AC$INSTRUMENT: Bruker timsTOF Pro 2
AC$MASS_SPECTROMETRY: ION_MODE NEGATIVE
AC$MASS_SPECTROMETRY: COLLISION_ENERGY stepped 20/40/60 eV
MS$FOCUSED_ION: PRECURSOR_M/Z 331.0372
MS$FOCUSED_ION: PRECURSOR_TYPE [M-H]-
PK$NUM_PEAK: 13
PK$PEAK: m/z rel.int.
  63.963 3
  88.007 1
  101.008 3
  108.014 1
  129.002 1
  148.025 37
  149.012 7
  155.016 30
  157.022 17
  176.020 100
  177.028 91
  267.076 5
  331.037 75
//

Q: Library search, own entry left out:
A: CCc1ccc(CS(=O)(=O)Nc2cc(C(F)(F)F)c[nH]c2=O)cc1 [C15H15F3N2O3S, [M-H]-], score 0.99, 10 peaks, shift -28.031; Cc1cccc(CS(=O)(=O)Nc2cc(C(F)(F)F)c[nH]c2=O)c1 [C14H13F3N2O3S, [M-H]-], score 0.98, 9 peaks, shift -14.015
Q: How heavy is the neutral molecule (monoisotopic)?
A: 332.0442
Q: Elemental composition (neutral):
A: C13H11F3N2O3S
Q: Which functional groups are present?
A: sulfonamide; benzene ring; pyridine; trifluoromethyl
Q: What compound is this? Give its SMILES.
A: O=c1[nH]cc(C(F)(F)F)cc1NS(=O)(=O)Cc1ccccc1
